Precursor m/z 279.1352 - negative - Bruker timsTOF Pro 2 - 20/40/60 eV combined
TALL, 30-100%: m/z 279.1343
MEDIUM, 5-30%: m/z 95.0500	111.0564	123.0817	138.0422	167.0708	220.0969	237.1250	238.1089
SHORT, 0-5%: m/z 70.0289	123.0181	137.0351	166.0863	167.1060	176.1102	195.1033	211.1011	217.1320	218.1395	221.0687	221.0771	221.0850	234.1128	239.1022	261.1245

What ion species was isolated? [M-H]-. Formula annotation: C14H20N2O4. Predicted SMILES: Cc1noc(C)c1NC(=O)CC1CCC(C(=O)O)CC1.
